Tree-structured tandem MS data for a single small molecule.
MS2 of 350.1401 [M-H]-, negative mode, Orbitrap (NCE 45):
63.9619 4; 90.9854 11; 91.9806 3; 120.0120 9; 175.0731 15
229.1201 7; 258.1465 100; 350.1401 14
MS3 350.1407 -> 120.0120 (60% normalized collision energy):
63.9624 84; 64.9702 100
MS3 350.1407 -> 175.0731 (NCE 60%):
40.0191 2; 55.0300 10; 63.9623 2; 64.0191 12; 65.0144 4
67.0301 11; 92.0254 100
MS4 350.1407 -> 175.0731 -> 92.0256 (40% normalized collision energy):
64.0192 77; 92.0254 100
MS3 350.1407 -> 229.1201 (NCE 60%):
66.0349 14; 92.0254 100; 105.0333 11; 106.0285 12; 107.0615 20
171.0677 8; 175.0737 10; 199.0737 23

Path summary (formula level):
C14H20N7O2S- -(C11H14N6)-> C3H6NO2S-
C14H20N7O2S- -(C7H13NO2S)-> C7H7N6- -(C3H5N3)-> C4H2N3-
C14H20N7O2S- -(C3H7NO2S)-> C11H13N6-
What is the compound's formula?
C14H21N7O2S
Proposed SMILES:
Cn1c(-c2ccn[nH]2)nnc1N1CCC(N2CCCS2(=O)=O)CC1
